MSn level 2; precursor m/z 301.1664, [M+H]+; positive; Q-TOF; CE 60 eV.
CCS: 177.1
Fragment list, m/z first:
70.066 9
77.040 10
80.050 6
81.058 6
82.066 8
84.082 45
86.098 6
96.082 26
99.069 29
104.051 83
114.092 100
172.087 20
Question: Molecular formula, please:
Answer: C16H20N4O2
Question: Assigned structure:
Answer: Cc1nc(-c2ccccc2)n(CC(=O)N2CCOC(C)C2)n1
